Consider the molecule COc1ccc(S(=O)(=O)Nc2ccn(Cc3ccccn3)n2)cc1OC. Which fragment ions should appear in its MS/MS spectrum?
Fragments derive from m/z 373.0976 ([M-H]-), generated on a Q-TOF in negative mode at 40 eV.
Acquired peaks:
> 30 %: 187.0393, 201.0226 [C8H9O4S-], 202.0622, 279.0891 | 5–30 %: 122.0382, 137.0601 [C8H9O2-], 158.0374, 170.0344, 186.0308, 210.0540, 238.0611, 239.0121, 265.0165, 280.0401 [C11H10N3O4S-], 281.0483 | ≤ 5 %: 175.0528
Ion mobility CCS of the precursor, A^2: 186.3
